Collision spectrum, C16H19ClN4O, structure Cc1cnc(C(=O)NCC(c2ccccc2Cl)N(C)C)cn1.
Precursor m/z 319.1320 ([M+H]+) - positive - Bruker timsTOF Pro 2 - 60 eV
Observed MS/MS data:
66.034   25; 93.045   100; 101.039   9; 102.046   7; 137.016   4
CCS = 173.8
